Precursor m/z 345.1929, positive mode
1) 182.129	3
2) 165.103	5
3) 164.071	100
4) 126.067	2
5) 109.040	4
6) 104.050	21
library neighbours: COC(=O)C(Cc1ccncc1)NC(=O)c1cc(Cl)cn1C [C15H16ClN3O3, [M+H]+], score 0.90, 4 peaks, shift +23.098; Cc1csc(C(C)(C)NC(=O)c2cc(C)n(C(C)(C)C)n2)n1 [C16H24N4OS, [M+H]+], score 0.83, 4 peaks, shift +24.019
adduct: [M+H]+
neutral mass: 344.1848
formula: C18H24N4O3
fragments: 182.129 C9H16N3O+, 165.103 C9H13N2O+, 164.071 C9H10NO2+, 109.040 C5H5N2O+, 104.050 C7H6N+
smiles: COC(=O)C(Cc1ccncc1)NC(=O)c1cnn(CC(C)C)c1C
name: methyl 2-{[5-methyl-1-(2-methylpropyl)-1H-pyrazol-4-yl]formamido}-3-(pyridin-4-yl)propanoate
instrument: Bruker timsTOF Pro 2
collision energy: 40 eV
ccs: 191.8
